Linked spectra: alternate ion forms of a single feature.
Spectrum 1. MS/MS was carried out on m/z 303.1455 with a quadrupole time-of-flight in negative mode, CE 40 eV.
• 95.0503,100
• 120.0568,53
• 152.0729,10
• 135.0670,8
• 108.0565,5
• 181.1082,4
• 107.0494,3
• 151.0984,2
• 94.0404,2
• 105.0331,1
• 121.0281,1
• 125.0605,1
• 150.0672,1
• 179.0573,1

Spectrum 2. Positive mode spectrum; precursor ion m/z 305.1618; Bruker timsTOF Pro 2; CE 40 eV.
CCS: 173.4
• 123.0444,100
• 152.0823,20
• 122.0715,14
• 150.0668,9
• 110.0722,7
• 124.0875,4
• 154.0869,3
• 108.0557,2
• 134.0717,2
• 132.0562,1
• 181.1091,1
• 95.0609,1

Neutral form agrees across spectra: 304.1528 from 303.1455 as [M-H]-; 304.1545 from 305.1618 as [M+H]+.
Question: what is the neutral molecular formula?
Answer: C15H20N4O3
Question: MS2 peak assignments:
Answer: from the [M+H]+ precursor, 152.0823 C7H10N3O+; 150.0668 C7H8N3O+; 123.0444 C7H7O2+; 122.0715 C6H8N3+; 110.0722 C5H8N3+
Question: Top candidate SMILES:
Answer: Cc1cc(C(=O)N(C)CC2OCCC2c2ncn[nH]2)oc1C
